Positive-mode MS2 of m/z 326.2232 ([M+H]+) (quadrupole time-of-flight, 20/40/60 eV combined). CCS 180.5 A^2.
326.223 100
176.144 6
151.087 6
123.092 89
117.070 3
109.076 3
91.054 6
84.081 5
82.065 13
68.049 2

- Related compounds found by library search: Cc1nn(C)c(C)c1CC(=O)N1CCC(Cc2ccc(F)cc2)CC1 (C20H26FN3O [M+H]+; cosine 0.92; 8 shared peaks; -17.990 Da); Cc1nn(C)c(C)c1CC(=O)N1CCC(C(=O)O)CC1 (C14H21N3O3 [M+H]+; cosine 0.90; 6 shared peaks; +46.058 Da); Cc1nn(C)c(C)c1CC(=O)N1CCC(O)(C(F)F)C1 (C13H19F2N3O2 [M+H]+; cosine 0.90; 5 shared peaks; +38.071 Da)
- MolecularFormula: C20H27N3O
- Proposed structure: C1CCN(C(=O)Cc2c(C)nn(C)c2C)C(Cc2ccccc2)C1
- Identity: 1-(2-benzylpiperidin-1-yl)-2-(1,3,5-trimethyl-1H-pyrazol-4-yl)ethan-1-one
